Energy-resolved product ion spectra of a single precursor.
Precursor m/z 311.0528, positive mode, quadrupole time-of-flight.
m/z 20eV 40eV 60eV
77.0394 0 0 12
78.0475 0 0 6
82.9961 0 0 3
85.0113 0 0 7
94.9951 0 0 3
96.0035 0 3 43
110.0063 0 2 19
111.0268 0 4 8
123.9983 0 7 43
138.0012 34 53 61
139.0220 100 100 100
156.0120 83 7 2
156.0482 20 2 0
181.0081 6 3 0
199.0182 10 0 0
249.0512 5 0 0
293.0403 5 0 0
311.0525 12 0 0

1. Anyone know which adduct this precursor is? [M+H]+
2. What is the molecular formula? C13H14N2O3S2
3. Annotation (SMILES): CCc1ccc(C(=O)NCCc2nc(C(=O)O)cs2)s1
